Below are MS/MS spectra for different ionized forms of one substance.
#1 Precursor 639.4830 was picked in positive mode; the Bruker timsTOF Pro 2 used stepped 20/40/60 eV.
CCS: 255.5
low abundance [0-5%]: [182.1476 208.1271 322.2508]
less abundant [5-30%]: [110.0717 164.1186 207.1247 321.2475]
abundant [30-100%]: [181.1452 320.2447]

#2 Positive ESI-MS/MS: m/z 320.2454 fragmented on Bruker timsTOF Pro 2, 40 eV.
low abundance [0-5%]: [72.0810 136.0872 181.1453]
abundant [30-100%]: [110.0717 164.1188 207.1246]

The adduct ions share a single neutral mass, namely 319.2379 from 639.4830 as [2M+H]+; 319.2381 from 320.2454 as [M+H]+.
FORMULA: C17H29N5O
FRAGMENTS: from the [2M+H]+ precursor, 320.2447 C17H30N5O+; 207.1247 C10H15N4O+; 181.1452 C9H17N4+; 164.1186 C9H14N3+; 110.0717 C5H8N3+
SMILES: CCC1(CNC(=O)NC(c2nnc3n2CCC3)C(C)C)CCC1
